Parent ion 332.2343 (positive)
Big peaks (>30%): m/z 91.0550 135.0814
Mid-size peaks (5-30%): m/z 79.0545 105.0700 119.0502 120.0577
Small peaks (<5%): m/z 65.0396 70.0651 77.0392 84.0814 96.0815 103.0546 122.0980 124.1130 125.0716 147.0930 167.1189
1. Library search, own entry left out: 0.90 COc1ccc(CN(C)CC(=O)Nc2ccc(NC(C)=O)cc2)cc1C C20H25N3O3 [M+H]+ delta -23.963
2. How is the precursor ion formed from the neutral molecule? [M+H]+
3. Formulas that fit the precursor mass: C19H29N3O2 (+3.2 ppm), C16H33N3O2S (-7.0 ppm), C12H26FN9O (+7.8 ppm); 13 CHNOPSFCl formulas within 10 ppm
4. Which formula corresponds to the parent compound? C19H29N3O2
5. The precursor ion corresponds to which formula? C19H30N3O2+
6. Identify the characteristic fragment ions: 91.0550 = benzyl/tropylium, 77.0392 = phenyl
7. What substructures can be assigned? methoxy, tertiary amine, urea, benzene ring, piperidine
8. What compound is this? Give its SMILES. COc1ccc(CN(C)C(=O)NC2CCN(C3CC3)CC2)cc1C
9. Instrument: Bruker timsTOF Pro 2
10. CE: 60 eV
11. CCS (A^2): 183.4
